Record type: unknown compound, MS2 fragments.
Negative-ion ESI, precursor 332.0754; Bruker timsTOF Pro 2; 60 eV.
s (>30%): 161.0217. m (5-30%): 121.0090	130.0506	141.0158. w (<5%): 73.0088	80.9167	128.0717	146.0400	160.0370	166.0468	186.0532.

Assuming [M-H]-, subtracting the adduct gives 332.0754 + 1.0073 = 333.0827 Da for the neutral.
Of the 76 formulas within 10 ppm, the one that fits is C14H14F3NO5 (+0.8 ppm, RDBE 7).
How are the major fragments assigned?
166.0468 C9H6F2N-, loss of C5H7FO5
161.0217 C7H4F3O-, loss of C7H9NO4
141.0158 C7H3F2O-, loss of C7H10FNO4
130.0506 C5H8NO3-, loss of C9H5F3O2
128.0717 C6H10NO2-, loss of C8H3F3O3
121.0090 C7H2FO-, loss of C7H11F2NO4
Structure: C1CN(C(=O)COc2ccc(C(F)(F)F)cc2)CC(C(=O)O)O1 (C14H14F3NO5).
